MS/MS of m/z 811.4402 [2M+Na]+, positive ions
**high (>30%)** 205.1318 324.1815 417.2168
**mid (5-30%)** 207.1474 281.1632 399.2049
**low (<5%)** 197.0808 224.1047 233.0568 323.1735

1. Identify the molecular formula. C24H30N2O3
2. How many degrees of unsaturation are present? 11
3. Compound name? N-[1-(2-phenoxy-2-phenylacetyl)piperidin-4-yl]pentanamide
4. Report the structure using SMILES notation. CCCCC(=O)NC1CCN(C(=O)C(Oc2ccccc2)c2ccccc2)CC1
5. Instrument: Bruker timsTOF Pro 2
6. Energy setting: 60 eV
7. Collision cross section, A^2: 288.6
